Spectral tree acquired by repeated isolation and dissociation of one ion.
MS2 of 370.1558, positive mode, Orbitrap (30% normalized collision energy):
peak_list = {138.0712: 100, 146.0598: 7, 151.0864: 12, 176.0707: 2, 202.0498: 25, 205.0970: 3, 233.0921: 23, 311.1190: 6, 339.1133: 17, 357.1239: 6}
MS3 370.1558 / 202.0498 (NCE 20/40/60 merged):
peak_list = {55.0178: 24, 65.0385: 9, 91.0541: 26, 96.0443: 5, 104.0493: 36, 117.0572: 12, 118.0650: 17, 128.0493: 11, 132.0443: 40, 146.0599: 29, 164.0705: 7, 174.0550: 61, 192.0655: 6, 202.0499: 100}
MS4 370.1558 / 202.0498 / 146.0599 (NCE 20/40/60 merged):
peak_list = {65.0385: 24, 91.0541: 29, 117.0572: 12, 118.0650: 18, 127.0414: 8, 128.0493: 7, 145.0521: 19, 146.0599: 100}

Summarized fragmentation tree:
C20H21FN3O3+, minus C9H13FN2 gives C11H8NO3+, minus C2O2 gives C9H8NO+
Ion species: [M+H]+
Anyone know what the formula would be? C20H20FN3O3
SMILES: CNC(=O)c1cccc(NC(=O)C2CC(=O)N(c3ccc(F)c(C)c3)C2)c1
